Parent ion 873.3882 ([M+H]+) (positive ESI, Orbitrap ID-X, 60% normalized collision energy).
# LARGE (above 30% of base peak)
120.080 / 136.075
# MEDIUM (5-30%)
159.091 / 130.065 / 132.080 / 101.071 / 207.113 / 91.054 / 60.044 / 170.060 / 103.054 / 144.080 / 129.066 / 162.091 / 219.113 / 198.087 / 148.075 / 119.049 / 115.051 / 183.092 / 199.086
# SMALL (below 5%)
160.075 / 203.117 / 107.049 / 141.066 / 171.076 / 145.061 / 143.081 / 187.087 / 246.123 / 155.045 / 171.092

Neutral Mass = 872.3817
Precursor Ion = C42H53N10O11+
Fragments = 159.091 C10H11N2+; 136.075 C8H10NO+; 132.080 C9H10N+; 130.065 C9H8N+; 120.080 C8H10N+
Diagnostic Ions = 159.091 = tryptophan immonium, 136.075 = tyrosine immonium, 130.065 = indolylmethyl (quinolinium), 120.080 = phenylalanine immonium
Formula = C42H52N10O11
Rdbe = 22
Groups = amide; phenol; alcohol; primary amine; benzene ring; indole
Smiles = CC(NC(=O)CN)C(=O)NC(CO)C(=O)NC(Cc1ccccc1)C(=O)NC(Cc1ccc(O)cc1)C(=O)NC(CO)C(=O)NC(Cc1c[nH]c2ccccc12)C(=O)NCC(N)=O
Name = Leucokinin VIII
